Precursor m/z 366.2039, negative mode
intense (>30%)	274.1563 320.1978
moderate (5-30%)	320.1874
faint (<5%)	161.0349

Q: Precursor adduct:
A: [M+HCOO]-
Q: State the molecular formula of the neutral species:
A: C17H27N3O3
Q: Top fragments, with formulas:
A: 320.1978 C17H26N3O3-, 274.1563 C15H20N3O2-, 161.0349 C8H5N2O2-
Q: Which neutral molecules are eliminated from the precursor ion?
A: CH2O2 (formic acid from the adduct) to 320.1978
Q: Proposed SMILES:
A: CCOC1CC(O)(CNC(=O)c2cnn3c2CCCC3)C1(C)C
Q: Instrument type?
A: Bruker timsTOF Pro 2
Q: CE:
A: 20 eV
Q: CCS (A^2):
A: 205.9
